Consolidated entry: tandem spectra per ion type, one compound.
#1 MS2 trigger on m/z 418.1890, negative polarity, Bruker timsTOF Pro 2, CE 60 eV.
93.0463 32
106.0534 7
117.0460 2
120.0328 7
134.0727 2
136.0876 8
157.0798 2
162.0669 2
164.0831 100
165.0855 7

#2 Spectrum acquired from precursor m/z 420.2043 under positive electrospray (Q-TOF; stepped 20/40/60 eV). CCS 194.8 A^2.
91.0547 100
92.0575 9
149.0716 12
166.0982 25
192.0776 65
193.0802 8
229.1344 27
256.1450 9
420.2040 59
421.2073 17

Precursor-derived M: 419.1963 from 418.1890 as [M-H]-, 419.1970 from 420.2043 as [M+H]+.
formula	C23H25N5O3
fragments	from the [M+H]+ precursor, 229.1344 C14H17N2O+; 192.0776 C9H10N3O2+; 166.0982 C8H12N3O+; 149.0716 C8H9N2O+; 91.0547 C7H7+
name	2-[(2S,3S)-2-(1-benzyl-1H-pyrazol-5-yl)oxolane-3-amido]-N,N-dimethylpyridine-4-carboxamide
smiles	CN(C)C(=O)c1ccnc(NC(=O)C2CCOC2c2ccnn2Cc2ccccc2)c1
